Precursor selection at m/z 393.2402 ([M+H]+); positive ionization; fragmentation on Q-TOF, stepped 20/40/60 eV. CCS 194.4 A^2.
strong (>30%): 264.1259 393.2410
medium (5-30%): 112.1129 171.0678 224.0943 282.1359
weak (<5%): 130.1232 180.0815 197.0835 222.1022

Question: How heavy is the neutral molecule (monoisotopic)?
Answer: 392.2325
Question: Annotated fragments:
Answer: 282.1359 C15H16N5O+, 264.1259 C15H14N5+, 224.0943 C12H10N5+, 171.0678 C9H7N4+, 112.1129 C7H14N+
Question: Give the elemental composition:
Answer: C22H28N6O
Question: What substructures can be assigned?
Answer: tertiary amine; aniline nitrogen; benzene ring; piperidine; pyrrolidine; pyrimidine
Question: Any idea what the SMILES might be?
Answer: c1ccc(-c2cc(N3CCC(OCCN4CCCCC4)C3)n3ncnc3n2)cc1
